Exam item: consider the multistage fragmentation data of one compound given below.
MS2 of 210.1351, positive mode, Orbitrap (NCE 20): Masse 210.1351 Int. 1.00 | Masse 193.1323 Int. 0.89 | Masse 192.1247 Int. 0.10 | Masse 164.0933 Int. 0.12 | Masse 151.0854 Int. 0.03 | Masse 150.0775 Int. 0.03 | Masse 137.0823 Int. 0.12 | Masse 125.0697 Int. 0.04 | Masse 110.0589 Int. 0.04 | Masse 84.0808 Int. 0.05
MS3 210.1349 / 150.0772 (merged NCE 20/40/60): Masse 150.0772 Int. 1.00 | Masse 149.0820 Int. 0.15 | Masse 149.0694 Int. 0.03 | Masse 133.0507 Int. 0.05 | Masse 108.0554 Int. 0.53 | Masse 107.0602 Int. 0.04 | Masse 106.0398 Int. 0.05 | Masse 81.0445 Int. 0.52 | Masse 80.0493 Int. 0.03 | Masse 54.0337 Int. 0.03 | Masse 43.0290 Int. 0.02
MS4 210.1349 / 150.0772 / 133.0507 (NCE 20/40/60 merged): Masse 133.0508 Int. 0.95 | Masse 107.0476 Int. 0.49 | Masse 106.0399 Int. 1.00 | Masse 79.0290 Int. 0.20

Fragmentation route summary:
C9H16N5O+, minus C3H8O gives C6H8N5+, minus H3N gives C6H5N4+
Ionized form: [M+H]+
Q: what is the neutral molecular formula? C9H15N5O
Any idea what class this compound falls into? Amines
Structure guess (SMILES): N=c1nc(N2CCCCC2)cc(N)n1O
Molecule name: minoxidil
